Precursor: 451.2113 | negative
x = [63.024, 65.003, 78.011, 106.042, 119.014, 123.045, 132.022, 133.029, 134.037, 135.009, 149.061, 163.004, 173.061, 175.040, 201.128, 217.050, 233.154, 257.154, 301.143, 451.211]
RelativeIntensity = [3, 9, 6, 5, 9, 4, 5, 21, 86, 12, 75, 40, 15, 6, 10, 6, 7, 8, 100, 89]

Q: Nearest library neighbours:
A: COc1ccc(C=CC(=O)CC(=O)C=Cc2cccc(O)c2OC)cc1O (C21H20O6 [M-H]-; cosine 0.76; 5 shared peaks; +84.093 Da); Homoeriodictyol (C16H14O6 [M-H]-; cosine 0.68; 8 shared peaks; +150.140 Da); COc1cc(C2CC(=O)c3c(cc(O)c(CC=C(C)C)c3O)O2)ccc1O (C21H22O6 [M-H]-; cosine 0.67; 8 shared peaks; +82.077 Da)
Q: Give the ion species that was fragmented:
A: [M-H]-
Q: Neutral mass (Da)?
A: 452.2199
Q: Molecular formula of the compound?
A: C27H32O6
Q: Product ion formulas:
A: 301.143 C18H21O4-, 163.004 C8H3O4-, 149.061 C9H9O2-, 134.037 C8H6O2-, 133.029 C8H5O2-
Q: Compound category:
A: Flavans
Q: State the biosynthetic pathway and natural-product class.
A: Shikimates and Phenylpropanoids; Flavonoids
Q: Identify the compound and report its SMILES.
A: C=C(C)C(CC=C(C)C)Cc1c(O)cc(OC)c2c1OC(c1ccc(O)cc1OC)CC2=O
Q: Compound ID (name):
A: (2S)-2'-methoxykurarinone
Q: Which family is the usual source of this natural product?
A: Fabaceae
Q: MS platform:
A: Orbitrap ID-X, MSn scans merged into one pseudo-MS2
Q: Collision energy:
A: merged NCE 20/30/40/60
